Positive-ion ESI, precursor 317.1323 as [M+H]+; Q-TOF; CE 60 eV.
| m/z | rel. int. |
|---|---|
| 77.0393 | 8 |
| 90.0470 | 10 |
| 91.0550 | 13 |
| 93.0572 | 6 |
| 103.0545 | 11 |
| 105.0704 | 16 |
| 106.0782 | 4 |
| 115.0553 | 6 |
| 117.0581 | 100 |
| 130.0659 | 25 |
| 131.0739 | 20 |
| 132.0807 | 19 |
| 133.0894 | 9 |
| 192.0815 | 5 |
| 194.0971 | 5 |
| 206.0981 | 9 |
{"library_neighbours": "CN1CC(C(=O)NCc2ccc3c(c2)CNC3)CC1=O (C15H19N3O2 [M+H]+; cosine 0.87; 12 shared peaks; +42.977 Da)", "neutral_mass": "316.1245", "candidate_formulas": "C9H22ClFN6OS (+0.6 ppm), C17H20N2O2S (+1.5 ppm), C9H24N4O4S2 (+3.6 ppm), C9H17ClN10O (-7.9 ppm), C10H20F3N4O2P (-8.1 ppm); 52 CHNOPSFCl formulas within 10 ppm", "formula": "C17H20N2O2S", "precursor_ion": "C17H21N2O2S+", "fragments": "132.0807 C9H10N+, 131.0739 C9H9N+, 130.0659 C9H8N+, 117.0581 C8H7N+, 105.0704 C8H9+, 103.0545 C8H7+, 91.0550 C7H7+, 90.0470 C7H6+", "diagnostic_ions": "91.0550 = benzyl/tropylium, 77.0393 = phenyl", "smiles": "CCS(=O)(=O)c1ccccc1NCc1ccc2c(c1)CNC2"}
